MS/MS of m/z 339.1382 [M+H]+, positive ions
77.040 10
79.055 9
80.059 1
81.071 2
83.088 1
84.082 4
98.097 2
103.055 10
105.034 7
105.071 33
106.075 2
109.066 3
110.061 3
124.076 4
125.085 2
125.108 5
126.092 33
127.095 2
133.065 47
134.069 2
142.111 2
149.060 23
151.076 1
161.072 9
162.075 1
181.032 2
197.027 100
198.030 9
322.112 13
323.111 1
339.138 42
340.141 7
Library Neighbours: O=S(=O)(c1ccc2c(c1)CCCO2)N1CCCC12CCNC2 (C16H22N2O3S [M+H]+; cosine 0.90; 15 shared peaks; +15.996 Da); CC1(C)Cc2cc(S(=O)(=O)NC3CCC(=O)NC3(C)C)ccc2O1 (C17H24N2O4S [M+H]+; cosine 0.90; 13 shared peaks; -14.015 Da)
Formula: C16H22N2O4S
Precursor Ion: C16H23N2O4S+
Fragments: 322.112 C16H20NO4S+, 197.027 C9H9O3S+, 133.065 C9H9O+, 126.092 C7H12NO+, 105.071 C8H9+, 103.055 C8H7+, 79.055 C6H7+, 77.040 C6H5+
Groups: lactam, sulfonamide, benzene ring
Smiles: CC1(C)NC(=O)CCC1NS(=O)(=O)c1ccc2c(c1)CCCO2
Name: N-(2,2-dimethyl-6-oxopiperidin-3-yl)-3,4-dihydro-2H-1-benzopyran-6-sulfonamide
Instrument: Bruker timsTOF Pro 2
Collision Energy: stepped 20/40/60 eV
Ccs: 181.4
